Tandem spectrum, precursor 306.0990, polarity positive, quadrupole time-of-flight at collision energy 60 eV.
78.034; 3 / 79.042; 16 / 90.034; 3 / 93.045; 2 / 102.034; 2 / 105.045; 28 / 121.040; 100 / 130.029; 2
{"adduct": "[M+H]+", "candidate_formulas": "C10H16ClF4N3O (-0.3 ppm), C16H11N5O2 (+1.5 ppm), C7H14F3N5O5 (-9.8 ppm); 47 CHNOPSFCl formulas within 10 ppm", "formula": "C16H11N5O2", "precursor_ion": "C16H12N5O2+", "smiles": "c1ccc(-c2nc(-c3ccncc3)no2)c(-c2nnc(C)o2)c1"}
